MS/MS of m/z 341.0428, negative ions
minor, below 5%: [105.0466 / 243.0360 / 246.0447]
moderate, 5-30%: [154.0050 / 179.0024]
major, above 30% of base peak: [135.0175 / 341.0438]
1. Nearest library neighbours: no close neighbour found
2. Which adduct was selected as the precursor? [M-H]-
3. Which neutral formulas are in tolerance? C14H10ClF3N4O (+1.6 ppm), C11H16ClF5O2S (+6.2 ppm), C9H16ClF4N2O3P (-6.6 ppm), C9H13ClF2N6O2S (+6.9 ppm); 126 CHNOPSFCl formulas within 10 ppm
4. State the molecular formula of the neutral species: C14H10ClF3N4O
5. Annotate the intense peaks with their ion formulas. 179.0024 C8H4ClN2O-; 135.0175 C4H2F3N2-
6. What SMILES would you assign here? CC(c1nnc(-c2cccc(Cl)c2)o1)n1ccc(C(F)(F)F)n1
7. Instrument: Bruker timsTOF Pro 2
8. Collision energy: 20/40/60 eV combined
9. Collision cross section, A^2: 174.4
